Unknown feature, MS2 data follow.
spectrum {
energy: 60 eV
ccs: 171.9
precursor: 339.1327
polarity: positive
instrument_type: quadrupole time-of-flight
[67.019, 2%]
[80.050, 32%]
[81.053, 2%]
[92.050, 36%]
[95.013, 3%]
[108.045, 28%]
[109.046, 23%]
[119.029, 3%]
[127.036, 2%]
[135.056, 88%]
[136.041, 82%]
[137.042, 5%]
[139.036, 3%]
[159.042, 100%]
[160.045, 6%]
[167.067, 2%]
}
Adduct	[M+H]+
Formula	C17H17F3N2O2
Smiles	Cc1cc(=O)c(C(=O)NCC(C)c2cccc(C(F)(F)F)c2)c[nH]1
